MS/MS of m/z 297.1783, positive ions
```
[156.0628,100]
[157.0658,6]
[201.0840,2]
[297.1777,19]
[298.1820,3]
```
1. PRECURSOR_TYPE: [M+H]+
2. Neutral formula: C16H22F2N2O
3. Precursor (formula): C16H23F2N2O+
4. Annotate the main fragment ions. 156.0628 C8H8F2N+
5. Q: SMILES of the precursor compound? CN(CC(=O)NC1CCCCCC1)c1c(F)cccc1F
6. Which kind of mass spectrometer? Bruker timsTOF Pro 2
7. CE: 20 eV
